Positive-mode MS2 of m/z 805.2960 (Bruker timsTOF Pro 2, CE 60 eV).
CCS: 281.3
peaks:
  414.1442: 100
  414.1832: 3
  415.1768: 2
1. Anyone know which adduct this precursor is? [2M+Na]+
2. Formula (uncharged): C22H21N3O4
